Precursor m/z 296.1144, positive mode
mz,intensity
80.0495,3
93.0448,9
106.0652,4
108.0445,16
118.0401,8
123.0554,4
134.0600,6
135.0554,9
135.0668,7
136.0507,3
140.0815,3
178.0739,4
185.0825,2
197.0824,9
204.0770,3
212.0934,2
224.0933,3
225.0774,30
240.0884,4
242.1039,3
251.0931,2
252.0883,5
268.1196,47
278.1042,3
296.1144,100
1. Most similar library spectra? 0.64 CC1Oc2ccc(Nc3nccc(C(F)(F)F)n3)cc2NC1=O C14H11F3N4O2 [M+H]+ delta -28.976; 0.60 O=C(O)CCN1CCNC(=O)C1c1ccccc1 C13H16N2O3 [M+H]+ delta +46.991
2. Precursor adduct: [M+H]+
3. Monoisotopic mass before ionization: 295.1069
4. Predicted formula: C15H13N5O2
5. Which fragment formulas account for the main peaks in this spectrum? 268.1196 C14H14N5O+, 225.0774 C12H9N4O+, 135.0554 C7H7N2O+, 108.0445 C6H6NO+, 93.0448 C5H5N2+
6. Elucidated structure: CC1Oc2ccc(Nc3ncnc4[nH]ccc34)cc2NC1=O
7. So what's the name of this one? 2-methyl-6-({7H-pyrrolo[2,3-d]pyrimidin-4-yl}amino)-3,4-dihydro-2H-1,4-benzoxazin-3-one
8. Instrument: Orbitrap ID-X
9. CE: merged NCE 20/45/60
